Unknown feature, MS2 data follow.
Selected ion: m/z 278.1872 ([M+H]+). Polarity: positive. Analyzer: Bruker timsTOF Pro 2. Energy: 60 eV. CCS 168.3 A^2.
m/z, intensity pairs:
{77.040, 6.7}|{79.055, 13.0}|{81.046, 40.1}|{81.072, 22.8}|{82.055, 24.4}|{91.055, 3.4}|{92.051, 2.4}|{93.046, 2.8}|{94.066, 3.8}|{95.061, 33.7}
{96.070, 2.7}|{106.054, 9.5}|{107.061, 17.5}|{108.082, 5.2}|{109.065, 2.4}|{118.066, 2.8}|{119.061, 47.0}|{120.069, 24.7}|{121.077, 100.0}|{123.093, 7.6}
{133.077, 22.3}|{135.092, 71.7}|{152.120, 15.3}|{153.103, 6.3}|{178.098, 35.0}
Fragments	178.098 C9H12N3O+, 135.092 C8H11N2+, 121.077 C7H9N2+, 120.069 C7H8N2+, 119.061 C7H7N2+, 95.061 C5H7N2+, 82.055 C4H6N2+, 81.046 C4H5N2+
Formula	C15H23N3O2
Groups	amide, alcohol, imidazole
Smiles	O=C(CC1(O)CCCC1)NCC1CCc2nccn2C1
